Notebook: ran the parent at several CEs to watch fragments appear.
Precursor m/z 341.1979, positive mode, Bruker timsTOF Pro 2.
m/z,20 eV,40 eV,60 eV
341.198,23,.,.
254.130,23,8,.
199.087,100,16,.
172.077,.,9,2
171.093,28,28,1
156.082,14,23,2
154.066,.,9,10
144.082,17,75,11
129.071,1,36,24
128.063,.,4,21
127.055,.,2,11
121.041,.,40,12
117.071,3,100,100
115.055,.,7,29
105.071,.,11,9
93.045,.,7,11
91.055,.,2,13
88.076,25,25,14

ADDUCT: [M+H]+
FRAGMENTS: 254.130 C15H16N3O+; 171.093 C11H11N2+; 156.082 C11H10N+; 144.082 C10H10N+; 129.071 C10H9+; 128.063 C10H8+; 127.055 C10H7+; 121.041 C6H5N2O+
FORMULA: C19H24N4O2
SMILES: CCc1nc(C#N)c(NCC(c2ccc(C)cc2)N2CCOCC2)o1
